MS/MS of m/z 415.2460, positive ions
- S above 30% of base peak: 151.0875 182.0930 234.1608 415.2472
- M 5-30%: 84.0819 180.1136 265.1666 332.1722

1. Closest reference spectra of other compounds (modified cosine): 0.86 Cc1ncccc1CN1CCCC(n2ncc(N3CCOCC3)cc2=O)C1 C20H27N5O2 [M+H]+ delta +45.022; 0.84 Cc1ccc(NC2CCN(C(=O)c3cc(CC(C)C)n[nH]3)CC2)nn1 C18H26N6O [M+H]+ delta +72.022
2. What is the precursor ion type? [M+H]+
3. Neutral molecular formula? C21H30N6O3
4. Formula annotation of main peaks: 265.1666 C13H21N4O2+; 234.1608 C13H20N3O+; 182.0930 C8H12N3O2+; 180.1136 C9H14N3O+; 151.0875 C8H11N2O+; 84.0819 C5H10N+
5. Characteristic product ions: 84.0819 = tetrahydropyridinium (piperidine type)
6. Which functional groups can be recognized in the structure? amide; alcohol; piperidine; pyrrolidine; pyrazole
7. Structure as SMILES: CC(C)(C)c1cc(C(=O)N2CCCC(n3ncc(N4CCC(O)C4)cc3=O)C2)[nH]n1
8. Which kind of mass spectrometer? Bruker timsTOF Pro 2
9. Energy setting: 40 eV
10. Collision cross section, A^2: 210.1
